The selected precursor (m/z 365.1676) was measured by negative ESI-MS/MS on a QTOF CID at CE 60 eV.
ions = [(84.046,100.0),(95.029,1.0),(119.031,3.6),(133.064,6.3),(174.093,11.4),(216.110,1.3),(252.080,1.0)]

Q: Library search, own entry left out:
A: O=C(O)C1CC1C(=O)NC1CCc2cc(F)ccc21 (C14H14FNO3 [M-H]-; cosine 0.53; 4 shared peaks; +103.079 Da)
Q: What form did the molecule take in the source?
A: [M-H]-
Q: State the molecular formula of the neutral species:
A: C22H23FN2O2
Q: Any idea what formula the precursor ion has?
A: C22H22FN2O2-
Q: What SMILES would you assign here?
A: O=C(NC1(c2ccc(F)cc2)CCC1)c1cccc(CN2CCCC2=O)c1
